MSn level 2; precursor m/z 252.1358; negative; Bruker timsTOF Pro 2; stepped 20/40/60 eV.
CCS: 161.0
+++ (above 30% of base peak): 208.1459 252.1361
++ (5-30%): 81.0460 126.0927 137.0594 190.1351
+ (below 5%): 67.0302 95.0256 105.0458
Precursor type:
[M-H]-
Candidate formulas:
C12H19N3O3 (+1.7 ppm), C9H20FN3O4 (-2.8 ppm), C10H24NO4P (-4.8 ppm), C12H19F4N (-9.0 ppm); 9 CHNOPSFCl formulas within 10 ppm
Assigned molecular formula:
C12H19N3O3
Which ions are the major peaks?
208.1459 C11H18N3O-, 190.1351 C11H16N3-, 137.0594 C8H9O2-, 126.0927 C7H12NO-, 81.0460 C4H5N2-
Detected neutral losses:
CO2 (carbon dioxide) to 208.1459
Top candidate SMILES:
Cn1cncc1C(=O)N(CC(=O)O)CC(C)(C)C
